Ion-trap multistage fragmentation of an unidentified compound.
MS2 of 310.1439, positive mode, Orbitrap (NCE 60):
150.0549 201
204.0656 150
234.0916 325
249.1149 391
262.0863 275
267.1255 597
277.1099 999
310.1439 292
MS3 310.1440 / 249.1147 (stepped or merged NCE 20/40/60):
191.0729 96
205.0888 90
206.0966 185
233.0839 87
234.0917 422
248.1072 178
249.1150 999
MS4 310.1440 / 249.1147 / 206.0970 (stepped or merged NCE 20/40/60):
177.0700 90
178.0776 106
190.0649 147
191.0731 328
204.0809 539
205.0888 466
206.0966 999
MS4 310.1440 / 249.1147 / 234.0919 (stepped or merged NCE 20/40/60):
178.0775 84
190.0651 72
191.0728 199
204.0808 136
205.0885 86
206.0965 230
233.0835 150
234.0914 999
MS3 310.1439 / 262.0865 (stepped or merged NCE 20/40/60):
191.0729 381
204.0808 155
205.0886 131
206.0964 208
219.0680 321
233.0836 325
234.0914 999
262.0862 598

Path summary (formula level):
C19H20NO3+, minus C2H5O2 gives C17H15NO+, minus C2H3O gives C15H12N+
C19H20NO3+, minus C2H5O2 gives C17H15NO+, minus CH3 gives C16H12NO+
C19H20NO3+, minus C2H8O gives C17H12NO2+
adduct	[M+H]+
formula	C19H19NO3
smiles	COc1ccc2c(=O)c(-c3c(C)cc(C)cc3C)c(O)[nH]c2c1
